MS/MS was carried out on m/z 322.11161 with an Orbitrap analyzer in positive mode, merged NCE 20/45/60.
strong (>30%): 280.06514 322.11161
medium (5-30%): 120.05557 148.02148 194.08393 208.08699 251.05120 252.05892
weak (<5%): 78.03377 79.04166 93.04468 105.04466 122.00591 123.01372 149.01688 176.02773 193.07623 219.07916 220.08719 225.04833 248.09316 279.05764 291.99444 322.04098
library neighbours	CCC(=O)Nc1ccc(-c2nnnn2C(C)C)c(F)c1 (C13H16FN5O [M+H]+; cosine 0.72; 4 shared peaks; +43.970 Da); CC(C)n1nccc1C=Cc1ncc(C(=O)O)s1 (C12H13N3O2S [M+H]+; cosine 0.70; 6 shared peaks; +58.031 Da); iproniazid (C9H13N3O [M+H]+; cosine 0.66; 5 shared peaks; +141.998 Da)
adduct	[M+H]+
formula	C17H15N5S
fragments	280.06514 C14H10N5S+
neutral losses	C3H6 (propene) to 280.06514
groups	thioether; benzene ring; pyridine; pyrimidine
smiles	CCCSc1nc2ccccc2c2nc(-c3cccnc3)nn12
name	5-(propylthio)-2-pyridin-3-yl[1,2,4]triazolo[1,5-c]quinazoline
